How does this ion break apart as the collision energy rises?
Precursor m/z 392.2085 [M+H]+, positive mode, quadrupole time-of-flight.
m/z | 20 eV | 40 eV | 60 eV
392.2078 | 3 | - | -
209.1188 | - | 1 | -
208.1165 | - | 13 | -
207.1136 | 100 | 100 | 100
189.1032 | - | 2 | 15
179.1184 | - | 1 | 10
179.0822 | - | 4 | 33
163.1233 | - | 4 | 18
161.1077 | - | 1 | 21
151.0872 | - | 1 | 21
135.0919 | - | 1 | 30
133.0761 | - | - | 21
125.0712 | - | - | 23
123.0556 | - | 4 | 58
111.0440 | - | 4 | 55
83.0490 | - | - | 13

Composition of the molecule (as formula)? C22H25N5O2
In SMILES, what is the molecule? C(=O)(Nc1cc(C)nc(-c2ccccc2)n1)C1CCCOC1c1nccn1CC
Library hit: rac-(2R,3R)-2-(1-ethyl-1H-imidazol-2-yl)-N-(6-methyl-2-phenylpyrimidin-4-yl)oxane-3-carboxamide
